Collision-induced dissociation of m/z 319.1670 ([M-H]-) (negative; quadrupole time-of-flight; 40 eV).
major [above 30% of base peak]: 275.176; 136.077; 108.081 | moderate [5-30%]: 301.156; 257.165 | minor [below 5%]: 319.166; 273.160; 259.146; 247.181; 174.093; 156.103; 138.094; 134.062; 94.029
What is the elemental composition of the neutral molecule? C17H24N2O4
Formula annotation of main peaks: 301.156 C17H21N2O3-; 275.176 C16H23N2O2-; 257.165 C16H21N2O-; 247.181 C15H23N2O-; 136.077 C8H10NO-; 108.081 C7H10N-
Resolved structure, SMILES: CC(C)c1cc(C(=O)N2CCCCC2CCC(=O)O)cc(O)n1
Molecule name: 3-{1-[2-hydroxy-6-(propan-2-yl)pyridine-4-carbonyl]piperidin-2-yl}propanoic acid
